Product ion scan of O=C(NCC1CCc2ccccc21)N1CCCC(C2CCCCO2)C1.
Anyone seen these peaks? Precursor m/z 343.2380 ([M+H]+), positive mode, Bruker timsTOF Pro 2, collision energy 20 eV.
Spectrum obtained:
# 30-100%
343.2389; 196.1337; 170.1545
# 5-30%
151.1121
# 0-5%
168.1389; 152.1437
CCS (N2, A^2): 180.1
